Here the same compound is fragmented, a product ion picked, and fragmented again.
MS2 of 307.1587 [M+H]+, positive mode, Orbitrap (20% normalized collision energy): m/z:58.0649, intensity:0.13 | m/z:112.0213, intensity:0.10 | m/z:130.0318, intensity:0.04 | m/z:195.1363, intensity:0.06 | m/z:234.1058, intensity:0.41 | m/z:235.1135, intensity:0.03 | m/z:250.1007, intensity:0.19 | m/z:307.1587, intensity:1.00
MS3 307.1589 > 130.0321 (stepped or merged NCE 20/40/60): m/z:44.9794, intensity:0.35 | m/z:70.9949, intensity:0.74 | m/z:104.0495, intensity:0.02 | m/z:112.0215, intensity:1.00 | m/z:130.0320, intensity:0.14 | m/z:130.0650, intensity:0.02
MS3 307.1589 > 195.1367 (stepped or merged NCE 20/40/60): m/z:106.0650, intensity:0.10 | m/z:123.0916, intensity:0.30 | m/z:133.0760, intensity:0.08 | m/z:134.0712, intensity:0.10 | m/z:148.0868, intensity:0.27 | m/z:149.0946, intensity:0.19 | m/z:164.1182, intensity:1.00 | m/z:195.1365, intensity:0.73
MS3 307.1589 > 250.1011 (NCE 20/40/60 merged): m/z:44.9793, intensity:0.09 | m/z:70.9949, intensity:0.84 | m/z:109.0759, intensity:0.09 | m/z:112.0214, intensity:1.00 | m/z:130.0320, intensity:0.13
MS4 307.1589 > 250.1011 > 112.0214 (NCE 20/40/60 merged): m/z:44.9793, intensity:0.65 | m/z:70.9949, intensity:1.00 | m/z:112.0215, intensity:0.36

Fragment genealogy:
C15H23N4OS+ -(C5H6NS)-> C10H17N3O+
C15H23N4OS+ -(C3H7N)-> C12H16N3OS+ -(C7H10N2O)-> C5H6NS+
1. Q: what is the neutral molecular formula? C15H22N4OS
2. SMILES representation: Cc1nc(Cn2nc(C)c(C3COCCN3C)c2C)cs1
